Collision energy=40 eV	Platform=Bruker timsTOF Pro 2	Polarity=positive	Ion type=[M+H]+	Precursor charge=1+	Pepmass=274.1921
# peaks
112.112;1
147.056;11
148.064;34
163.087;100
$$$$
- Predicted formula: C16H23N3O
- Resolved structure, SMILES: CC(C)c1ccc(NC(=O)N2CC(C3CCC3)C2)cn1
- What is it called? 3-cyclobutyl-N-[6-(propan-2-yl)pyridin-3-yl]azetidine-1-carboxamide
